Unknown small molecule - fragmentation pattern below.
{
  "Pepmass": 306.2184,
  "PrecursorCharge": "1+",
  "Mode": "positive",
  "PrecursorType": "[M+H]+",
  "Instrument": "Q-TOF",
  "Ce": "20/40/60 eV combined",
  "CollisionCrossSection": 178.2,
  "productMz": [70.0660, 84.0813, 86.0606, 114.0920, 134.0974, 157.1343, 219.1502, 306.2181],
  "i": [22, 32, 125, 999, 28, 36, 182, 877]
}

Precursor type [M+H]+; M(neutral) = 306.2184 - 1.0073 = 305.2111 Da.
Filtering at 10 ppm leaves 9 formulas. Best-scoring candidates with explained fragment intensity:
C14H28FN3O3 -1.1 ppm, 84%
C17H27N3O2 +2.6 ppm, 98%
C15H32NO3P -2.8 ppm, 81%
C10H24FN9O +7.7 ppm, 96%
C14H31N3O2S -8.4 ppm, 84%
Preferred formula C17H27N3O2 -- +2.6 ppm, RDBE 6, strongest fragment support.
With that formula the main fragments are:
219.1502 C13H19N2O+, loss of morpholine (C4H9NO)
157.1343 C8H17N2O+, loss of C9H11NO
114.0920 C6H12NO+, loss of C11H16N2O
86.0606 C4H8NO+, loss of C13H20N2O
84.0813 C5H10N+, loss of C12H18N2O2
Candidate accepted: c1ccc(CC)cc1NC(=O)CN(C)CCN1CCOCC1, C17H27N3O2.
